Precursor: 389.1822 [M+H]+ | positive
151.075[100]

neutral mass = 388.1747
candidate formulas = C25H22F2N2 (-0.5 ppm), C19H24N4O5 (+0.7 ppm), C17H26F2N4O2S (+1.2 ppm), C13H30Cl2N6O3 (-1.9 ppm), C14H33ClN4O2S2 (+4.1 ppm); 48 CHNOPSFCl formulas within 5 ppm
formula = C19H24N4O5
smiles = COc1ccc(CNC(=O)N2CCC(Oc3nccnc3OC)C2)cc1OC
instrument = Orbitrap ID-X
collision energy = NCE 20%
